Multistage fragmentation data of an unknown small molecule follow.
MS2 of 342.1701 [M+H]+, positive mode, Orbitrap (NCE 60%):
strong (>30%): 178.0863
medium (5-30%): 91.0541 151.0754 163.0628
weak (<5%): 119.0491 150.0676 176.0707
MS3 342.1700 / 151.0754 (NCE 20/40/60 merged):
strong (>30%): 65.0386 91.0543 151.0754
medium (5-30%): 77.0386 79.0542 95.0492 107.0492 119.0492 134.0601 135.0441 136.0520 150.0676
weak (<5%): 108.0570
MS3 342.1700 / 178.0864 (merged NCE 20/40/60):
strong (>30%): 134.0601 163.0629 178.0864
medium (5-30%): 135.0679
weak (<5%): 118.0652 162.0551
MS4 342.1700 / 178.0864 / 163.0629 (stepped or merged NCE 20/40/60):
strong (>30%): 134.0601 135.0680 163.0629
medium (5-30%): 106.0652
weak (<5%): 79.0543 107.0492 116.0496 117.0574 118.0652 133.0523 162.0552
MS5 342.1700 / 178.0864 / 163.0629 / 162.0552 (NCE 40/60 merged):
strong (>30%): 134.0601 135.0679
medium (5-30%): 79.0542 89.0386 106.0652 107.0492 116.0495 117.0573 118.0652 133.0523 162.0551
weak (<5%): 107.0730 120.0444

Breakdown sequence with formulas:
C20H24NO4+, minus C11H13NO2 gives C9H11O2+
C20H24NO4+, minus C10H12O2 gives C10H12NO2+, minus CH3 gives C9H9NO2+, minus H gives C9H8NO2+
Q: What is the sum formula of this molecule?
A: C20H23NO4
Q: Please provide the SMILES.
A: COc1cc2c(cc1O)CCN1Cc3c(ccc(OC)c3OC)CC21
Q: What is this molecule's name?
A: (+)-Corypalmine
